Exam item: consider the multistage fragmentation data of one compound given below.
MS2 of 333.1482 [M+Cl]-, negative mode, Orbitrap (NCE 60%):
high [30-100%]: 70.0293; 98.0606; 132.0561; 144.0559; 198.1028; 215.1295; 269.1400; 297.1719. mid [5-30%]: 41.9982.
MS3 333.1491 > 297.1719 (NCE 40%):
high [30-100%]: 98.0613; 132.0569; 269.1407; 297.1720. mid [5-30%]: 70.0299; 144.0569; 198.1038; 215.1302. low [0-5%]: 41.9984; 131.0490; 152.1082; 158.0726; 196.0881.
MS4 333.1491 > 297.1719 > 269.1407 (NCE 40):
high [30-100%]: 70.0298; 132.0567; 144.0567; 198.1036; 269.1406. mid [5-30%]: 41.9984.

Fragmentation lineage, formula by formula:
C17H22ClN4O- -(ClH)-> C17H21N4O- -(C2H4)-> C15H17N4O-
formula	C17H22N4O
smiles	O=C(NC1CCN(c2nc3ccccc3[nH]2)CC1)C1CCC1
